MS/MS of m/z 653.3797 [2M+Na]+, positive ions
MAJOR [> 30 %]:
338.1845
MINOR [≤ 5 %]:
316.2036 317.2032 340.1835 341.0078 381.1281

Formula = C18H25N3O2
Fragments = 338.1845 C18H25N3NaO2+
Instrument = Bruker timsTOF Pro 2
Collision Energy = 40 eV
Ccs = 260.4
